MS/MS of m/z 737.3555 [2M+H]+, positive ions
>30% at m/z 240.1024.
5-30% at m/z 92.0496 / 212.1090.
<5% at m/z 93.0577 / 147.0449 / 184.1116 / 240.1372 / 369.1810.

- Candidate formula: C21H24N2O4
- Parent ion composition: C42H49N4O8+
- Main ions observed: 369.1810 C21H25N2O4+, 240.1024 C15H14NO2+, 212.1090 C14H14NO+, 147.0449 C9H7O2+, 92.0496 C6H6N+
- Can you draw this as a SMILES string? Cc1cc(C(=O)N2CCCC(C(=O)O)C2)cc(C)c1OCc1cccnc1
- Which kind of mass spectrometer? Bruker timsTOF Pro 2
- Collision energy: 60 eV
- Collision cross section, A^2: 258.9
